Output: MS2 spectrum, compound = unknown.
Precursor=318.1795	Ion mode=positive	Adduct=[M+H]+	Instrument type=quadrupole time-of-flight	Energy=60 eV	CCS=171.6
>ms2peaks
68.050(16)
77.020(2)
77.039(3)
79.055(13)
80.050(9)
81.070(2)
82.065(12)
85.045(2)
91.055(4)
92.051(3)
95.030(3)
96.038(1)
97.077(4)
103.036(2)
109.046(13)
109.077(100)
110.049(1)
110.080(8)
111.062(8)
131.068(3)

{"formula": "C15H22F3N3O", "smiles": "Cc1cc(C)n(CC(=O)N(C)C2CCCCC2C(F)(F)F)n1"}
